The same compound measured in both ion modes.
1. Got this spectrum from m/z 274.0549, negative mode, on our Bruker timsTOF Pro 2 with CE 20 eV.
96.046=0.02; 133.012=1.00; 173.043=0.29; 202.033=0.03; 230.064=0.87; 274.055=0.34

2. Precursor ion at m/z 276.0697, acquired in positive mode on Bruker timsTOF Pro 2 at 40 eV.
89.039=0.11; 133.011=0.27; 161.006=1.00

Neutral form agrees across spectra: 275.0622 from 274.0549 as [M-H]-, 275.0624 from 276.0697 as [M+H]+.
Formula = C14H13NO3S
Fragments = from the [M-H]- precursor, 230.064 C13H12NOS-; 133.012 C8H5S-
Smiles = O=C(O)C1CCCN1C(=O)c1cc2ccccc2s1
